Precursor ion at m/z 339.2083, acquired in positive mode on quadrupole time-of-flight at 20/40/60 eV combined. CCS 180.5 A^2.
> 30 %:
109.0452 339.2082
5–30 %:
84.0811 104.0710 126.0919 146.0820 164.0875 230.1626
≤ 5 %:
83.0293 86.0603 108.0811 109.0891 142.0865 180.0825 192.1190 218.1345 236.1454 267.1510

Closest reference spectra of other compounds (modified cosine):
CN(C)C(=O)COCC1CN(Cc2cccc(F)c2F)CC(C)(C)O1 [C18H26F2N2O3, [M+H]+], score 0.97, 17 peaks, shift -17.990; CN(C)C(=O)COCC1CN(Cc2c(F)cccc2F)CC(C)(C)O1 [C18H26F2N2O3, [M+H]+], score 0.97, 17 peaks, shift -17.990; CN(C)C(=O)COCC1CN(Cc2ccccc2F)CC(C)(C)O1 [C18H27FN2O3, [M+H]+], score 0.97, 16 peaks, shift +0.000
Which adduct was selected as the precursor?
[M+H]+
Anyone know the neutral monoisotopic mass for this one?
338.2006
Candidate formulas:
C18H27FN2O3 (+1.3 ppm), C13H28ClFN6O (+3.9 ppm), C11H24F2N8O2 (+5.9 ppm); 28 CHNOPSFCl formulas within 10 ppm
Which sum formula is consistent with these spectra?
C18H27FN2O3
Can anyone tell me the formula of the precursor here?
C18H28FN2O3+
Which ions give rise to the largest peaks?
230.1626 C11H22N2O3+, 164.0875 C10H11FN+, 146.0820 C6H12NO3+, 109.0452 C7H6F+, 104.0710 C4H10NO2+
Structure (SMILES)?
CN(C)C(=O)COCC1CN(Cc2cccc(F)c2)CC(C)(C)O1
